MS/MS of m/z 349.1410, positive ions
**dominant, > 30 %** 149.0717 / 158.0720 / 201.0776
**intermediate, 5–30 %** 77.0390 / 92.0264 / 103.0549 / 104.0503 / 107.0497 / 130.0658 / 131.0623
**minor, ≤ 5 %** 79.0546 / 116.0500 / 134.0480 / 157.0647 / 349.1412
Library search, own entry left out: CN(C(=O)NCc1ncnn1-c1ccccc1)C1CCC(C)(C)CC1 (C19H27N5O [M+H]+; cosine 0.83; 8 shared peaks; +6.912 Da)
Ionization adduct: [M+H]+
Neutral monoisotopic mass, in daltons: 348.1335
Formulas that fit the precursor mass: C18H16N6O2 (+0.7 ppm), C17H29ClOS2 (-3.2 ppm), C14H24ClF3O4 (+6.3 ppm); 82 CHNOPSFCl formulas within 10 ppm
Which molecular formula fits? C18H16N6O2
What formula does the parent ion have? C18H17N6O2+
Exercise: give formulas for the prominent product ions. 158.0720 C9H8N3+, 149.0717 C8H9N2O+, 131.0623 C8H7N2+, 107.0497 C7H7O+, 104.0503 C7H6N+, 77.0390 C6H5+
Can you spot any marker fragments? 77.0390 = phenyl
Structure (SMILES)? COc1cccc(-c2noc(NCc3cccc(-c4nnc[nH]4)c3)n2)c1
MS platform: Bruker timsTOF Pro 2
Which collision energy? stepped 20/40/60 eV
CCS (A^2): 179.8
